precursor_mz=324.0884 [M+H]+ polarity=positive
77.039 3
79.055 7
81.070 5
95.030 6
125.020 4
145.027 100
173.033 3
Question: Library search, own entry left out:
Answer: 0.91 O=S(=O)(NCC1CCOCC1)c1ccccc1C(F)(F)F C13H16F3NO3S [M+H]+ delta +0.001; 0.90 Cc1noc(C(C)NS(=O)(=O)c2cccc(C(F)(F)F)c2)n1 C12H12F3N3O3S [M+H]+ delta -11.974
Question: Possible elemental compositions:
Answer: C13H16F3NO3S (+2.6 ppm), C11H13N7O3S (+3.3 ppm), C15H15ClFN3O2 (-7.9 ppm); 64 CHNOPSFCl formulas within 10 ppm
Question: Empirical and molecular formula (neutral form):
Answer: C13H16F3NO3S
Question: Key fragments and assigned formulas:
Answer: 145.027 C7H4F3+; 125.020 C7H3F2+; 81.070 C6H9+; 79.055 C6H7+
Question: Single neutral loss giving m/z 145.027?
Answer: C6H13NO3S
Question: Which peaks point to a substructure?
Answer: 77.039 = phenyl
Question: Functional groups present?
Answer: sulfonamide; benzene ring; trifluoromethyl
Question: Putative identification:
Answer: N-[2-(oxolan-2-yl)ethyl]-4-(trifluoromethyl)benzene-1-sulfonamide
Question: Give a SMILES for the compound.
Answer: O=S(=O)(NCCC1CCCO1)c1ccc(C(F)(F)F)cc1
Question: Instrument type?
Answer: Bruker timsTOF Pro 2
Question: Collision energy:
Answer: 60 eV
Question: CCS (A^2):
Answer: 167.3
